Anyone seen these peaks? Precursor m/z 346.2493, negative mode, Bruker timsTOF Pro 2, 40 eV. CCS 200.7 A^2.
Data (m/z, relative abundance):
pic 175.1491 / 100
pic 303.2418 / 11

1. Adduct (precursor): [M-H]-
2. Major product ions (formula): 303.2418 C19H31N2O-; 175.1491 C13H19-
3. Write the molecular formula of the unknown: C20H33N3O2
4. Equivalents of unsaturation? 6
5. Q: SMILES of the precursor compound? c1c(C(C)(C)C)cc(C)c(CCNC(=O)C(NC(N)=O)C(C)C)c1C
